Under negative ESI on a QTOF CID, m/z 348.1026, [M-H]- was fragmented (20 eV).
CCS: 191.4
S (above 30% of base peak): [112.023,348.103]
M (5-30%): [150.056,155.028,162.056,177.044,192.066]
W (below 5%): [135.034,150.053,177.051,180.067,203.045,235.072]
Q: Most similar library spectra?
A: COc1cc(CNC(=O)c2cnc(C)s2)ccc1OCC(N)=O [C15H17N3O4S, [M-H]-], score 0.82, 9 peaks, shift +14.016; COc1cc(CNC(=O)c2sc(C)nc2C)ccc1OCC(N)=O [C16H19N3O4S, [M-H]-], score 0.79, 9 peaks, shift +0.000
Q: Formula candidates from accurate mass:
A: C14H13F2N7O2 (0.0 ppm), C10H18F3N3O7 (+0.5 ppm), C16H16F5NO2 (-0.7 ppm), C16H19N3O4S (+0.7 ppm); 83 CHNOPSFCl formulas within 10 ppm
Q: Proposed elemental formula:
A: C16H19N3O4S
Q: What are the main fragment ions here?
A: 235.072 C11H11N2O4-; 203.045 C10H7N2O3-; 192.066 C10H10NO3-; 162.056 C9H8NO2-; 155.028 C6H7N2OS-; 150.056 C8H8NO2-; 112.023 C5H6NS-
Q: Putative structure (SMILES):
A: O(CC(N)=O)c1ccc(CNC(=O)c2cnc(CC)s2)cc1OC
